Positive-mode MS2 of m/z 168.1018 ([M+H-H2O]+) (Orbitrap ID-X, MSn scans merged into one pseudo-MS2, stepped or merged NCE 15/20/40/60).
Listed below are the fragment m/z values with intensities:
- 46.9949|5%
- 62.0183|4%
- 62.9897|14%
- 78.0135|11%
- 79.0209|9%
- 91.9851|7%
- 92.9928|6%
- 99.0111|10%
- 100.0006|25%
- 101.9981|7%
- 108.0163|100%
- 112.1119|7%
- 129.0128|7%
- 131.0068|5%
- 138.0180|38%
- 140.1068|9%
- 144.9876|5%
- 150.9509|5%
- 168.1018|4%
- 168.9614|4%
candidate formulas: C9H15NO3 (-0.6 ppm)
formula: C9H15NO3
neutral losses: CO (carbon monoxide) to 140.1068
smiles: O=C(O)CN1CCCCCCC1=O
name: 2-(2-oxoazocan-1-yl)acetic acid
